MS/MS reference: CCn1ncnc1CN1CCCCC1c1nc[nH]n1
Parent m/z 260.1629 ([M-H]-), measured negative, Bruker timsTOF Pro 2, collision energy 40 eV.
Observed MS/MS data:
m/z | intensidade
:--- | :---
69.045 | 16.4
81.032 | 43.4
82.040 | 8.7
93.020 | 5.9
94.040 | 86.3
95.036 | 4.0
107.048 | 29.4
120.056 | 8.5
122.072 | 2.0
134.072 | 10.7
136.087 | 14.5
149.082 | 12.3
151.098 | 56.6
161.084 | 2.0
163.099 | 100.0
232.131 | 10.2
260.162 | 30.3
Ion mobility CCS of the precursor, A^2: 169.8
